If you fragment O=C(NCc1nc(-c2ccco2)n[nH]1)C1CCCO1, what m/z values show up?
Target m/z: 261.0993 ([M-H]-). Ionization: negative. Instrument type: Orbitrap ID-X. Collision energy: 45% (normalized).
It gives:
41.0141 8
41.9981 25 CNO-
72.0086 11 C2H2NO2-
84.0449 68 C4H6NO-
114.0555 100 C5H8NO2-
134.0354 15 C6H4N3O-
163.0619 14 C7H7N4O-
164.0459 10 C7H6N3O2-
